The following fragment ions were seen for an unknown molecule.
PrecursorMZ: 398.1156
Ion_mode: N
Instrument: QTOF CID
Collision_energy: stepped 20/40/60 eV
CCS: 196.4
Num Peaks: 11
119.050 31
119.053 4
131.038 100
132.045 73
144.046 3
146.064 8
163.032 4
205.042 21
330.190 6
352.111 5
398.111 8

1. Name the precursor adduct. [M+HCOO]-
2. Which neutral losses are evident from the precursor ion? CH2O2 (formic acid from the adduct) to 352.111
3. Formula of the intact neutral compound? C19H16FN3O3
4. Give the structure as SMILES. N#CCc1ccc(OCC(O)Cn2cnc3cc(F)ccc3c2=O)cc1
